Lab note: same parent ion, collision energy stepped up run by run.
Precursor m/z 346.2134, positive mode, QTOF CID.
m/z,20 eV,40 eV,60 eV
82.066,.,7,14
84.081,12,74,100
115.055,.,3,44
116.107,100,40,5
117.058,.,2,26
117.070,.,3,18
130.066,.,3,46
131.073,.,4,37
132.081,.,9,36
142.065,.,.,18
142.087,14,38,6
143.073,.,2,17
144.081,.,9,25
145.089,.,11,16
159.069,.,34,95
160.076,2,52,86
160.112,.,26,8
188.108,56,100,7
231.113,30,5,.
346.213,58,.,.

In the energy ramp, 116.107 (C6H14NO+) starts as the base peak and 84.081 (C5H10N+) ends as it.
Which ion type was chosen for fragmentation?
[M+H]+
Which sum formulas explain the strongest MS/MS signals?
231.113 C13H15N2O2+; 188.108 C12H14NO+; 160.112 C11H14N+; 160.076 C10H10NO+; 159.069 C10H9NO+; 145.089 C10H11N+; 144.081 C10H10N+; 143.073 C10H9N+
State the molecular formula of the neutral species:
C19H27N3O3
Any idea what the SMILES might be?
c1(OCC)cccc2[nH]cc(CCNC(=O)N3CCCC(OC)C3)c12
